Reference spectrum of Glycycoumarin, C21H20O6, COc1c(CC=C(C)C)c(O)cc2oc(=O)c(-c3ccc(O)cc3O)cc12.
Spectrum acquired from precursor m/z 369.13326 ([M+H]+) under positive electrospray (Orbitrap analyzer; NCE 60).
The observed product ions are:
(55.01779 261), (68.99696 503), (107.04916 317), (123.04397 997), (135.04414 252), (149.02367 254), (181.06538 302) = C13H9O+, (185.05992 425), (187.07582 404), (197.06029 497) = C13H9O2+, (200.04701 336), (202.02624 319) = C11H6O4+, (213.05528 725) = C13H9O3+, (215.07083 469) = C13H11O3+, (227.07074 277) = C14H11O3+, (228.04266 308), (242.05808 431) = C14H10O4+, (243.06593 462) = C14H11O4+, (255.06596 297) = C15H11O4+, (270.05344 999) = C15H10O5+
